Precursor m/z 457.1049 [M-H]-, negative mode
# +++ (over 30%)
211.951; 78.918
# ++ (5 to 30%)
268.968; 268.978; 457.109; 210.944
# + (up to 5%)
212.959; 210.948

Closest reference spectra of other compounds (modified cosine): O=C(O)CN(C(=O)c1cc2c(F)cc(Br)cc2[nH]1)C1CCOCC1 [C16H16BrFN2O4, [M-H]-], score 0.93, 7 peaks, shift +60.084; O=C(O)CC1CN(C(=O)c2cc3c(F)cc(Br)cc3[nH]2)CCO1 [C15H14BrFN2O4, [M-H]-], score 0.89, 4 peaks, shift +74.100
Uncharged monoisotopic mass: 458.1118
Based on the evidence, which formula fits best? C22H24BrFN4O
Structural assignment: CN(CCC1CCN(c2ccncc2)CC1)C(=O)c1cc2c(F)cc(Br)cc2[nH]1
Instrument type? Bruker timsTOF Pro 2
Energy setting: 60 eV
CCS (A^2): 201.2
